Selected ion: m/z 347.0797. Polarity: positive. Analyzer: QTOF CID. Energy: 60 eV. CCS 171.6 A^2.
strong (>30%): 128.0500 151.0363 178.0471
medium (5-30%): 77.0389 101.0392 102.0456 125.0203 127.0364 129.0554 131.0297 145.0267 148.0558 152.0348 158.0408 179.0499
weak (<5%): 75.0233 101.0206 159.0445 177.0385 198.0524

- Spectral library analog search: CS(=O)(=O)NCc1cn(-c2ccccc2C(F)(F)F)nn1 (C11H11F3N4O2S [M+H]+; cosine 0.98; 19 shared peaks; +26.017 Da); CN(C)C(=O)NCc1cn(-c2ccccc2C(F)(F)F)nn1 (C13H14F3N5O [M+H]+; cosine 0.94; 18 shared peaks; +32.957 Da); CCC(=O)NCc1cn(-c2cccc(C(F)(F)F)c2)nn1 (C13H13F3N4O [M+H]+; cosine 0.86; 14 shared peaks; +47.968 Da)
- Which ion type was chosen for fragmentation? [M+H]+
- Neutral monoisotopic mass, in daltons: 346.0711
- Possible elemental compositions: C13H22ClF2O2PS (-3.0 ppm), C13H13F3N4O2S (+3.7 ppm), C11H10N10O2S (+4.4 ppm); 113 CHNOPSFCl formulas within 10 ppm
- Composition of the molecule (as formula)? C13H13F3N4O2S
- Structural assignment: O=S(=O)(NCc1cn(-c2ccccc2C(F)(F)F)nn1)C1CC1
